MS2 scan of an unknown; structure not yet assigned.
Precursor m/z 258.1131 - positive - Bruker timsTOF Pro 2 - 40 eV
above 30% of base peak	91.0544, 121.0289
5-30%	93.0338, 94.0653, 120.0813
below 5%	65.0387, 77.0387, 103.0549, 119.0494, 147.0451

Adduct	[M+H]+
Formula	C15H15NO3
Smiles	O=C(Nc1ccccc1)c1ccccc1OCCO
